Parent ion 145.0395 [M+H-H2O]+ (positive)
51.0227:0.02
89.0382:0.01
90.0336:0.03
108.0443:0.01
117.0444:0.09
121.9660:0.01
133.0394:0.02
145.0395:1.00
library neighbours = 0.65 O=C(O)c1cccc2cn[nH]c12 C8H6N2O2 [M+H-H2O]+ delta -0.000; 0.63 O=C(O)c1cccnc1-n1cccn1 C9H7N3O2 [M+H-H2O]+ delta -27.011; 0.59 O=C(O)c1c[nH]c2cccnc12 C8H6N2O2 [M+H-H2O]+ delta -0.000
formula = C8H6N2O2
fragments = 117.0444 C7H5N2+
smiles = O=C(O)c1ccc2cccnn12
instrument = Orbitrap ID-X
collision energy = 20% (normalized)
